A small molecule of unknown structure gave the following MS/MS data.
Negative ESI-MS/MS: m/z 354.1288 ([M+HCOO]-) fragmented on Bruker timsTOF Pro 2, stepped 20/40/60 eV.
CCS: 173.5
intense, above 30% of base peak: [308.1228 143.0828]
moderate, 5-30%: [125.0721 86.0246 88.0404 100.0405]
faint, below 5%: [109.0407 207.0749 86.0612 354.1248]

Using [M+HCOO]-, the arithmetic 354.1288 - 44.9982 gives 309.1306 Da for M.
Even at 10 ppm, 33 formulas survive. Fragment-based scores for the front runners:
C12H18F3N3O3 +1.8 ppm, 100%
C10H15N9O3 +2.6 ppm, 100%
C14H19N3O5 -6.1 ppm, 100%
C10H15F4N7 -6.2 ppm, 100%
C12H18F3N3O3 or C10H15N9O3? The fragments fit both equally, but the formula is C12H18F3N3O3 (+1.8 ppm, RDBE 4).
So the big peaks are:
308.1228 C12H17F3N3O3-, loss of formic acid from the adduct (CH2O2)
207.0749 C8H10F3N2O-, loss of C5H9NO4
143.0828 C6H11N2O2-, loss of C7H8F3NO3
125.0721 C6H9N2O-, loss of C7H10F3NO4
109.0407 C5H5N2O-, loss of C8H14F3NO4
100.0405 C4H6NO2-, loss of C9H13F3N2O3
88.0404 C3H6NO2-, loss of C10H13F3N2O3
86.0246 C3H4NO2-, loss of C10H15F3N2O3
Putative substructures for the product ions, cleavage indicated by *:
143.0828 *N1CCOC(C(=O)NC)C1
88.0404 *OC(*)C(=O)NC
86.0246 *OC(*)C(=O)NC
Assigned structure CNC(=O)C1CN(C(=O)NCC2(C(F)(F)F)CC2)CCO1; molecular formula C12H18F3N3O3.
